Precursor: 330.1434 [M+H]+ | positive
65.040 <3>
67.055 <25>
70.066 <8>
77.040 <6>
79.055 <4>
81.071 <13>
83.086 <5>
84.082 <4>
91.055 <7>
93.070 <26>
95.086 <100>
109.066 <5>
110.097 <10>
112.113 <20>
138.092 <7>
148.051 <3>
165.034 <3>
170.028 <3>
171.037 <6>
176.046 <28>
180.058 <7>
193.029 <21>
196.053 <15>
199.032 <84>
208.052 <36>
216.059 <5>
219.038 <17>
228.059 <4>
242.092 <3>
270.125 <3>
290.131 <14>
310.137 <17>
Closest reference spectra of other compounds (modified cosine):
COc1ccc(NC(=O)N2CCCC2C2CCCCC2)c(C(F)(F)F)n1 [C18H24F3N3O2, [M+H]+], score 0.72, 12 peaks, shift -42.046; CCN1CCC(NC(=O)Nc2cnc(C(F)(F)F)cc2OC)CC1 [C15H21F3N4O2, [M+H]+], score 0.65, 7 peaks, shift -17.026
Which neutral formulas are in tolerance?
C12H28ClN3OS2 (-0.3 ppm), C11H24ClN3O6 (+2.3 ppm), C15H18F3N3O2 (+3.1 ppm), C13H26F2NO2PS (-8.7 ppm); 48 CHNOPSFCl formulas within 10 ppm
Write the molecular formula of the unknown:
C15H18F3N3O2
List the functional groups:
methoxy; urea; pyridine; pyrrolidine; trifluoromethyl
Annotated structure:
COc1ccc(NC(=O)N2CCC(C3CC3)C2)c(C(F)(F)F)n1
Which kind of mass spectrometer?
Bruker timsTOF Pro 2
Which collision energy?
40 eV
CCS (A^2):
172.8
